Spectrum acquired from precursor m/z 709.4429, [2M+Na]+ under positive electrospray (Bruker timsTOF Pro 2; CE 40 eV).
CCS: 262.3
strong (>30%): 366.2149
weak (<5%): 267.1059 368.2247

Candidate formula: C20H29N3O2
Write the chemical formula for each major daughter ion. 366.2149 C20H29N3NaO2+
Equivalents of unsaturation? 8
Molecular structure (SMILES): CN(CC1CCC1)C(=O)NC1CCN(C(=O)CCc2ccccc2)C1
